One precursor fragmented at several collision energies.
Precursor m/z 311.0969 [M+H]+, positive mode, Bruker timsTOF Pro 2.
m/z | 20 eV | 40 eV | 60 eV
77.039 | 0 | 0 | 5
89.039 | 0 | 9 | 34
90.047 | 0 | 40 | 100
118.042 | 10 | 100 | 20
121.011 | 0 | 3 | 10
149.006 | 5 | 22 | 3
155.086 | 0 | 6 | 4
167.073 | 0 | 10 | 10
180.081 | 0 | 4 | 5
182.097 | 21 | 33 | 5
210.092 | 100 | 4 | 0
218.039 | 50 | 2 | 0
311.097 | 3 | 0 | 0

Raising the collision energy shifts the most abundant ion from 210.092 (C14H12NO+) to 90.047 (C7H6+).
Q: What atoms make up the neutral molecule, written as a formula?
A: C16H14N4OS
Q: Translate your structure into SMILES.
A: O=C(Nc1ccccc1)c1ccc(CSc2nnc[nH]2)cc1
